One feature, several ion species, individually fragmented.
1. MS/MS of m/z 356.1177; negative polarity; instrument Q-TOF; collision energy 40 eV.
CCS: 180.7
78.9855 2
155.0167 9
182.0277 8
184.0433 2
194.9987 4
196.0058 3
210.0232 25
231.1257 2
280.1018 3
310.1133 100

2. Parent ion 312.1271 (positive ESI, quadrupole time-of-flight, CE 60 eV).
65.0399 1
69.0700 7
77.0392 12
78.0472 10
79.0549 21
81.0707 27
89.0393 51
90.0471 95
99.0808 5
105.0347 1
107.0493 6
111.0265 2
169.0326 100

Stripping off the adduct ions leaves 311.1195 from 356.1177 as [M+HCOO]-, 311.1198 from 312.1271 as [M+H]+.
1. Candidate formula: C15H21NO4S
2. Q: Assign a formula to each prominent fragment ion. from the [M+H]+ precursor, 169.0326 C8H9O2S+; 90.0471 C7H6+; 89.0393 C7H5+; 81.0707 C6H9+; 79.0549 C6H7+
3. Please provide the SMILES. CC1(C(=O)NCc2cccc(S(C)(=O)=O)c2)CCOCC1
